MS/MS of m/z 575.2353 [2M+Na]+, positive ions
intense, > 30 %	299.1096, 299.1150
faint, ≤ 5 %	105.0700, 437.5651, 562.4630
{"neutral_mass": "276.1222", "formula": "C13H16N4O3", "groups": "amide; methoxy; pyrazole", "smiles": "COC1CCOCC1NC(=O)c1cnn2ncccc12", "instrument": "Bruker timsTOF Pro 2", "collision_energy": "40 eV", "ccs": "227.6"}
